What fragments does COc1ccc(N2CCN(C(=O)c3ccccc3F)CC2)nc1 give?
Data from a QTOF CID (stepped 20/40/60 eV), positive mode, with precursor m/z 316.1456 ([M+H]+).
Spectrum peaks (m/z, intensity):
peak 74.015 / 3 | peak 75.023 / 6 (C6H3+) | peak 95.030 / 34 (C6H4F+) | peak 123.025 / 100 (C7H4FO+) | peak 151.087 / 5 (C8H11N2O+) | peak 166.067 / 7 (C9H9FNO+) | peak 192.114 / 4 (C10H14N3O+) | peak 273.104 / 3 (C15H14FN2O2+) | peak 316.146 / 69 (C17H19FN3O2+)
